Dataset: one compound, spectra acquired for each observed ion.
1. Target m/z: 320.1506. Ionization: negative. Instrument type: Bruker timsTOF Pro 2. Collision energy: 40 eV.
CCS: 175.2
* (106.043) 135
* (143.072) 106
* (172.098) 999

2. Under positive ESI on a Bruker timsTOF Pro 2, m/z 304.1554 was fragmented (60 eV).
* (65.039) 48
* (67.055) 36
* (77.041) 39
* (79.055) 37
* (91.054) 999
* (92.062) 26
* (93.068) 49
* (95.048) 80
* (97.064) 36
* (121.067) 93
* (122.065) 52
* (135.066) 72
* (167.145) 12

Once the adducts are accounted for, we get 321.1579 from 320.1506 as [M-H]-; 321.1587 from 304.1554 as [M+H-H2O]+.
formula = C17H23NO5
fragments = from the [M+H-H2O]+ precursor, 121.067 C8H9O+; 95.048 C6H7O+; 93.068 C7H9+; 91.054 C7H7+; 65.039 C5H5+
name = 3-[2-(2-methoxyphenyl)acetamido]-2-(oxan-4-yl)propanoic acid
smiles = COc1ccccc1CC(=O)NCC(C(=O)O)C1CCOCC1
